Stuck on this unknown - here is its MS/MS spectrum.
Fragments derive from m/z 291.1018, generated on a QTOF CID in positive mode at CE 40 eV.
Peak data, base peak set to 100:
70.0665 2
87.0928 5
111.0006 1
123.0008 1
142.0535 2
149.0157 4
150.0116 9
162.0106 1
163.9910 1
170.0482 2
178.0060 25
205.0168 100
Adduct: [M+H]+
Formula: C14H15ClN4O
Smiles: NC1CCN(C(=O)c2c[nH]nc2-c2ccccc2Cl)C1
Name: 1-[3-(2-chlorophenyl)-1H-pyrazole-4-carbonyl]pyrrolidin-3-amine
